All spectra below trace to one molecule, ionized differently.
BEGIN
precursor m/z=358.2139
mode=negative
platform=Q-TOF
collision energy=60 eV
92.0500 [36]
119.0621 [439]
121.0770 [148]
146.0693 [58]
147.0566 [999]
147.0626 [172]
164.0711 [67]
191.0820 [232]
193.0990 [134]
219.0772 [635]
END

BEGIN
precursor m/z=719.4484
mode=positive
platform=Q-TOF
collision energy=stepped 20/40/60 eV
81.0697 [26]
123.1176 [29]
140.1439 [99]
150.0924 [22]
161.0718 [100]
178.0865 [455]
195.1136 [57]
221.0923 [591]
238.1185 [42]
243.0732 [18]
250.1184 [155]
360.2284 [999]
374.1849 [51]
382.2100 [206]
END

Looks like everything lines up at 359.2212 from 358.2139 as [M-H]-, 359.2206 from 719.4484 as [2M+H]+ neutral.
Q: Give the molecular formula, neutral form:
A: C20H29N3O3
Q: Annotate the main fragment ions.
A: from the [2M+H]+ precursor, 360.2284 C20H30N3O3+, 250.1184 C12H16N3O3+, 221.0923 C11H13N2O3+, 178.0865 C10H12NO2+, 161.0718 C9H9N2O+
Q: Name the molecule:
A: N-{[3-(2-methoxyacetamido)phenyl]methyl}-9-azabicyclo[6.2.0]decane-9-carboxamide
Q: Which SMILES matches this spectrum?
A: COCC(=O)Nc1cccc(CNC(=O)N2CC3CCCCCCC32)c1
